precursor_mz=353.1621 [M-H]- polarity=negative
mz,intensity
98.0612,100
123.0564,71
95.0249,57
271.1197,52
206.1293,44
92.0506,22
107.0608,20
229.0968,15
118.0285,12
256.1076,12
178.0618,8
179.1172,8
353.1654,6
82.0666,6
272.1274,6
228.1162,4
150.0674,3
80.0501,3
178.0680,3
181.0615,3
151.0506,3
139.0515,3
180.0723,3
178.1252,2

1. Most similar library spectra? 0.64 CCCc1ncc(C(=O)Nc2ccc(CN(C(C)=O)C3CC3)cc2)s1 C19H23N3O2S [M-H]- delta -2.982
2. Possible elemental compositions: C19H22N4O3 (+0.5 ppm), C16H28F2O4S (+4.9 ppm), C10H27N8O2PS (-6.1 ppm), C16H32ClO4P (-9.3 ppm); 53 CHNOPSFCl formulas within 10 ppm
3. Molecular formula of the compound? C19H22N4O3
4. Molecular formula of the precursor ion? C19H21N4O3-
5. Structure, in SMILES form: O=C(Nc1ccccc1)C(=O)N1CCCCC1c1nnc(C2CCC2)o1
6. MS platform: Bruker timsTOF Pro 2
7. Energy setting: 40 eV
8. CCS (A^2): 189.4
